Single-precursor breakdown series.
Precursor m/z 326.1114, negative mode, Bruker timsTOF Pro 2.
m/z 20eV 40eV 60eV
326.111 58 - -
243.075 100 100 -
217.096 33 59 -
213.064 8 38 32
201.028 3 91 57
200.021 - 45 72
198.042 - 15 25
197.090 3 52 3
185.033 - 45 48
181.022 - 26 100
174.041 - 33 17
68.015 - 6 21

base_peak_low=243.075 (C11H10F3N2O-); base_peak_high=181.022 (C8H3F2N2O-)
{"adduct": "[M-H]-", "formula": "C15H16F3N3O2", "smiles": "CCCNc1ccc(C(F)(F)F)cc1NC(=O)Cc1ccon1"}
